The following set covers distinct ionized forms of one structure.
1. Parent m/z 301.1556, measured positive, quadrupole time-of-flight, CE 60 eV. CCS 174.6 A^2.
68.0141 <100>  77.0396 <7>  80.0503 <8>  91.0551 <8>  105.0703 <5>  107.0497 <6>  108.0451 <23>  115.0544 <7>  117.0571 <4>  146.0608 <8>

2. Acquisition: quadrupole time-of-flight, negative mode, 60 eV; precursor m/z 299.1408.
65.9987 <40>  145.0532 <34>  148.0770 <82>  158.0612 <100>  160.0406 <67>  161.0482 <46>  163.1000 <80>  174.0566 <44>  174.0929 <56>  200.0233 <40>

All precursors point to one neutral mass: 300.1483 from 301.1556 as [M+H]+; 300.1481 from 299.1408 as [M-H]-.
{"formula": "C17H20N2O3", "fragments": "from the [M-H]- precursor, 174.0929 C11H12NO-; 174.0566 C10H8NO2-; 163.1000 C10H13NO-; 158.0612 C10H8NO-; 148.0770 C9H10NO-", "smiles": "c1(C2CC2)nocc1C(=O)Nc1cc(C(C)C)c(O)cc1C"}
